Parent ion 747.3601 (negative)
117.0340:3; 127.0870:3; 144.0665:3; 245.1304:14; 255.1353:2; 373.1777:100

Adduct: [2M-H]-
Neutral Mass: 374.1842
Formula: C20H26N2O5
Fragments: 373.1777 C20H25N2O5-, 245.1304 C14H17N2O2-
Smiles: O=C(Cc1ccccc1)N1CCCC(C(=O)N2CCC(O)(C(=O)O)CC2)C1
Instrument: Bruker timsTOF Pro 2
Collision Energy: 60 eV
Ccs: 270.6
